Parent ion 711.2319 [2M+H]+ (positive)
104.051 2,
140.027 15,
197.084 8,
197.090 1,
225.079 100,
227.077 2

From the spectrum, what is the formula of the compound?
C16H22ClN3O2S
RDBE:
7
Annotated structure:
O=C1C(N(C)C(=O)C(N)CCSC)CCN1c1ccccc1Cl
MS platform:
Bruker timsTOF Pro 2
Which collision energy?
60 eV
Collision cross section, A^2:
250.6
